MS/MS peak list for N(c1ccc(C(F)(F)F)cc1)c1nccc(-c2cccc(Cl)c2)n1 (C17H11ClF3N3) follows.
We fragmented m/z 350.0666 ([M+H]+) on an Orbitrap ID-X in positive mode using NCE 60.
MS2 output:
m/z | intensidade | atribuição
:--- | :--- | :---
350.0667 | 0.36 | C17H12ClF3N3+
330.0605 | 0.34 | C17H11ClF2N3+
280.0640 | 0.42 | C16H11ClN3+
218.0527 | 1.00 | C11H6F2N3+
213.0635 | 0.39 | 
189.0214 | 0.98 | C10H6ClN2+
187.0478 | 0.20 | 
186.0524 | 0.23 | 
162.0104 | 0.29 | 
138.0104 | 0.19 | 
137.0152 | 0.89 | 
